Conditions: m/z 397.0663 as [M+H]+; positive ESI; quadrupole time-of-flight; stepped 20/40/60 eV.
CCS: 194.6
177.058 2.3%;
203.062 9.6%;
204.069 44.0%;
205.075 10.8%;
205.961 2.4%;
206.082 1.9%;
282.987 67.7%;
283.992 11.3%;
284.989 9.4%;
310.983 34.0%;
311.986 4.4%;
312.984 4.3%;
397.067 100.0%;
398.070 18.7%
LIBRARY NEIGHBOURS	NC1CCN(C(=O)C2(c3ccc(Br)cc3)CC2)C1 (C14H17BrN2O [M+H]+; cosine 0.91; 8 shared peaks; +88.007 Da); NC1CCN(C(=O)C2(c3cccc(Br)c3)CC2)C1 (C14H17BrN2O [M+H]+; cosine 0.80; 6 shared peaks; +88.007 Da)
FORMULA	C19H17BrN4O
FRAGMENTS	310.983 C15H8BrN2O+; 282.987 C14H8BrN2+; 204.069 C14H8N2+; 203.062 C14H7N2+
SMILES	NC1CCN(C(=O)c2cc(-c3cccnc3)nc3c(Br)cccc23)C1
